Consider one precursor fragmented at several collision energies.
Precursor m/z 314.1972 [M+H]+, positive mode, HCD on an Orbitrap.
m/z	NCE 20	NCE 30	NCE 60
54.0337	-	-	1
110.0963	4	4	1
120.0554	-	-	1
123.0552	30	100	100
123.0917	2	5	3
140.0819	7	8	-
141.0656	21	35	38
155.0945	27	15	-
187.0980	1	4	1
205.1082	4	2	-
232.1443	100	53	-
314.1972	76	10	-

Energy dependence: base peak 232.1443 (C13H18N3O+) at low CE -> 123.0552 (C6H7N2O+) at high CE.
FORMULA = C17H23N5O
SMILES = Cc1cnn(C2CC3CCC(C2)N3C(=O)c2cc(C)n(C)n2)c1
